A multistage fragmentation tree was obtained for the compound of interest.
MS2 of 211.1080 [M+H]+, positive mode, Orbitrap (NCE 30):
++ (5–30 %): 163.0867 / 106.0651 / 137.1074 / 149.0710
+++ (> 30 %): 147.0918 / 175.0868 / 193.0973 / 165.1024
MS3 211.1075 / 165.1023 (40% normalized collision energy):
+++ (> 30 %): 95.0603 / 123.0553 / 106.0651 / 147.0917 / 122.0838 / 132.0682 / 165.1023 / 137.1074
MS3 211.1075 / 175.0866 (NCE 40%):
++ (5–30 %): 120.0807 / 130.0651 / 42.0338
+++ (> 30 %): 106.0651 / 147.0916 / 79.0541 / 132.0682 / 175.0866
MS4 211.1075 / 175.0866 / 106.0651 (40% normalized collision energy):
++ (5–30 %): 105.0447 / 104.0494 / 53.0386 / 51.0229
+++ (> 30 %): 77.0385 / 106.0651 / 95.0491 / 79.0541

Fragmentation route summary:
C10H15N2O3+, minus CH2O2 gives C9H13N2O+
C10H15N2O3+, minus H4O2 gives C10H11N2O+, minus C3H3NO gives C7H8N+
Formula: C10H14N2O3
Smiles: Cn1cc(C(=O)O)c(C2CCOCC2)n1
